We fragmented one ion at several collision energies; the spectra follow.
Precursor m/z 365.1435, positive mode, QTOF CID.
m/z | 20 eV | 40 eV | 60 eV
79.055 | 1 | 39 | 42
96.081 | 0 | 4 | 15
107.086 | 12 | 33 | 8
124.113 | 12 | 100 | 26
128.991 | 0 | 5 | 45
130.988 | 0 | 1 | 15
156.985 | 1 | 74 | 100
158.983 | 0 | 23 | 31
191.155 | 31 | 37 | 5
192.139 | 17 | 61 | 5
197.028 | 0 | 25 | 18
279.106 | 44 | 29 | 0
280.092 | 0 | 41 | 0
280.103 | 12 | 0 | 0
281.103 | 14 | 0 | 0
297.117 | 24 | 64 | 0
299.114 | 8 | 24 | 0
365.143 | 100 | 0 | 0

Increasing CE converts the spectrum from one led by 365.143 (C19H23ClFN2O2+) to one led by 156.985 (C7H3ClFO+).
Q: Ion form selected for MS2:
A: [M+H]+
Q: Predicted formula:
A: C19H22ClFN2O2
Q: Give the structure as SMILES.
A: O=C(NCC1CC2(CCC2)CN1C(=O)C1CC1)c1ccc(F)c(Cl)c1
Q: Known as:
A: 3-chloro-N-({6-cyclopropanecarbonyl-6-azaspiro[3.4]octan-7-yl}methyl)-4-fluorobenzamide
